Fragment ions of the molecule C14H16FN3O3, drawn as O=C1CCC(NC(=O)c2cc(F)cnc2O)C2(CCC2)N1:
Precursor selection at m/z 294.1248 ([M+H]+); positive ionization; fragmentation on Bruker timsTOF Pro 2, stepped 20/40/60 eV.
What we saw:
tall (above 30% of base peak) at m/z 138.092 [C8H12NO+] 140.015 [C6H3FNO2+] 276.115 [C14H15FN3O2+].
medium (5-30%) at m/z 82.066 [C5H8N+] 110.060 [C6H8NO+] 110.097 [C7H12N+] 112.020 [C5H3FNO+] 294.125 [C14H17FN3O3+].
